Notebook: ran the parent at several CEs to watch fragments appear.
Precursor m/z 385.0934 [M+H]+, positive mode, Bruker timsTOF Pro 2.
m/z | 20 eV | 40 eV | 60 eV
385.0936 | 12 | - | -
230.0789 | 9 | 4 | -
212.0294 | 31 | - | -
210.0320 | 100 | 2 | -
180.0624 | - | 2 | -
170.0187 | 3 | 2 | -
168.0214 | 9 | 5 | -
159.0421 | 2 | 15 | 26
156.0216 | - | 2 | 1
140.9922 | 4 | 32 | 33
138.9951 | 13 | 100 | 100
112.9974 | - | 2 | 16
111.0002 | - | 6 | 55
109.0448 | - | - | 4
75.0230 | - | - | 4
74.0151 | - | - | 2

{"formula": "C18H16ClF3N2O2", "smiles": "C(=O)(CCNC(=O)c1ccc(Cl)cc1)NCc1cccc(C(F)(F)F)c1"}
